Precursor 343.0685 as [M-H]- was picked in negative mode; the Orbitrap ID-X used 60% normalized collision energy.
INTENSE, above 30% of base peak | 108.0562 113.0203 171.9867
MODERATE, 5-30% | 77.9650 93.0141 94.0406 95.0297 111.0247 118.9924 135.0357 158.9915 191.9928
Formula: C13H14F2N4O3S
Smiles: O=S(=O)(NCC1CCC(c2ncn[nH]2)O1)c1ccc(F)cc1F
